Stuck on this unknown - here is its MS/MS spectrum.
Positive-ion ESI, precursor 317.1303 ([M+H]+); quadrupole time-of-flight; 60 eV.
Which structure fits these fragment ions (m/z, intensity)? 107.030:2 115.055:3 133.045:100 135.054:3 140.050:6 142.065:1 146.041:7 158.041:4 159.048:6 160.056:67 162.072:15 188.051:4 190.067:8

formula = C17H17FN2O3
smiles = Cc1nc2cc(F)ccc2cc1C(=O)N1CCCC(C(=O)O)C1
